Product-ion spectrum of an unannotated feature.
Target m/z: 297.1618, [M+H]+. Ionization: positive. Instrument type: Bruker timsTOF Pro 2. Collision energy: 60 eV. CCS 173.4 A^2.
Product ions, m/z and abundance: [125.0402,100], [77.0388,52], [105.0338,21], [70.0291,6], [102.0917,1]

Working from [M+H]+: M = 297.1618 - 1.0073 = 296.1545 Da.
Formula: C15H21FN2O3, +3.0 ppm, RDBE 6 (one of 25 candidates at 10 ppm).
Fragment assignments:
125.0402 C7H6FO+, loss of C8H16N2O2
105.0338 C7H5O+, loss of C8H17FN2O2
77.0388 C6H5+, loss of C9H17FN2O3; phenyl
70.0291 C3H4NO+, loss of C12H18FNO2
These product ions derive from CCOc1ccc(CNC(=O)N2CCOC(C)C2)cc1F, molecular formula C15H21FN2O3.
